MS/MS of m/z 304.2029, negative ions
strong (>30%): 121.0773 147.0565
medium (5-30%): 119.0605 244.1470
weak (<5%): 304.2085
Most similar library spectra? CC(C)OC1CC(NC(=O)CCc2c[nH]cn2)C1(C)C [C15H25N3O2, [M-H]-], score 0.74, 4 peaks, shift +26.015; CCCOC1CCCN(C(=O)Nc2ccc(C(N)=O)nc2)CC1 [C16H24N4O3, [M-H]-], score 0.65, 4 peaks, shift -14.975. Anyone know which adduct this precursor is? [M-H]-. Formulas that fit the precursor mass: C17H27N3O2 (-0.5 ppm), C10H27N9S (-2.7 ppm), C15H32NO3P (-5.9 ppm), C16H32ClNO2 (-6.5 ppm); 9 CHNOPSFCl formulas within 10 ppm. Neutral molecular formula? C17H27N3O2. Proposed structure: CCCOC1CCCN(C(=O)Nc2ccc(C)nc2C)CC1. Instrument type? Bruker timsTOF Pro 2. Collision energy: 40 eV. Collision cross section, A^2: 182.0.
